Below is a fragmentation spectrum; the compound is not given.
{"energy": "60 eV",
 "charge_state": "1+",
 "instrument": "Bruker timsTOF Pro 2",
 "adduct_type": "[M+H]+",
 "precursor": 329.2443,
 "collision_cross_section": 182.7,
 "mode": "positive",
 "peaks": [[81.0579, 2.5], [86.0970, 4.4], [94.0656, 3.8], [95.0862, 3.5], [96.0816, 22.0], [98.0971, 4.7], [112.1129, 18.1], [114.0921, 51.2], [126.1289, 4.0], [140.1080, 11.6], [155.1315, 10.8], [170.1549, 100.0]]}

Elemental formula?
C17H32N2O4
Proposed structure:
CC1CN(C(C(=O)NC(CC(C)C)C(=O)O)C(C)C)CC(C)O1
